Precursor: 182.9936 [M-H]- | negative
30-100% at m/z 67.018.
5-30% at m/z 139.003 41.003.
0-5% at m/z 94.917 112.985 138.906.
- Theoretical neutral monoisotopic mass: 184.0008
- Formulas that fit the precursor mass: C7H4O6 (+0.5 ppm), C5H6F2O3S (+1.7 ppm), C5H4ClF3N2 (-3.4 ppm), C8H8OS2 (-4.2 ppm)
- What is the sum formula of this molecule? C7H4O6
- Assign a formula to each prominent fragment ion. 139.003 C6H3O4-; 67.018 C4H3O-
- Which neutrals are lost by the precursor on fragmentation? CO2 (carbon dioxide) to 139.003
- What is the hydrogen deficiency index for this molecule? 6
- Based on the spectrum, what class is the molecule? Pyranones and derivatives
- Identify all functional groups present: carboxylic acid
- Putative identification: Chelidonic acid
- Any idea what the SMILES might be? O=C(O)c1cc(=O)cc(C(=O)O)o1
- Which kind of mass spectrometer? Orbitrap ID-X
- Which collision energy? NCE 20%
